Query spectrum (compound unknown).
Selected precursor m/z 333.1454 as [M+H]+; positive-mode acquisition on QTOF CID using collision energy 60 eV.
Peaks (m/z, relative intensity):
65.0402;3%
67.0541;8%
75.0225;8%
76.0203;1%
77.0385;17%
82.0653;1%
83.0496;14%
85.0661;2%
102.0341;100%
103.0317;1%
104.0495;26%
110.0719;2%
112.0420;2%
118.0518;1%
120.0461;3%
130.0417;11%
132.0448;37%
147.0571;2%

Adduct [M+H]+ -> M = 333.1454 - 1.0073 = 332.1381 Da
Taking C17H20N2O5 from the 58 candidates at 10 ppm (+2.7 ppm error, RDBE 9).
Interpretation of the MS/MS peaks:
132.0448 C8H6NO+, loss of C9H15NO4
104.0495 C7H6N+, loss of C10H15NO5
102.0341 C7H4N+, loss of C10H17NO5
83.0496 C5H7O+, loss of C12H14N2O4
77.0385 C6H5+, loss of C11H16N2O5; phenyl
75.0225 C6H3+, loss of C11H18N2O5
67.0541 C5H7+, loss of C12H14N2O5
Verdict: N#Cc1ccc(OCC(=O)N(CCC(=O)O)C2CCOCC2)cc1 (formula C17H20N2O5).
